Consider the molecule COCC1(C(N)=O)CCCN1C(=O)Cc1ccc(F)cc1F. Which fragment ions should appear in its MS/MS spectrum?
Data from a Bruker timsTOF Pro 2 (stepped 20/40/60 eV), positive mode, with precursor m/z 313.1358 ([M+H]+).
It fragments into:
82.065 191 C5H8N+
85.065 32 C5H9O+
114.092 999 C6H12NO+
127.036 229 C7H5F2+
268.115 235 C14H16F2NO2+
296.109 23 C15H16F2NO3+
Ion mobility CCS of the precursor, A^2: 240.3
